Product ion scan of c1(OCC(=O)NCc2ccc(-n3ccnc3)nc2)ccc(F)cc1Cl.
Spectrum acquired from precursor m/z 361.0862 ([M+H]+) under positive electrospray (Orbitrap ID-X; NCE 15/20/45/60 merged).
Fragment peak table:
137.0709 3 C7H9N2O+
146.0712 6 C8H8N3+
159.0790 42 C9H9N3+
173.0822 100 C9H9N4+
186.0663 10 C10H8N3O+
215.0930 4 C11H11N4O+
216.1003 6 C11H12N4O+
361.0856 54 C17H15ClFN4O2+
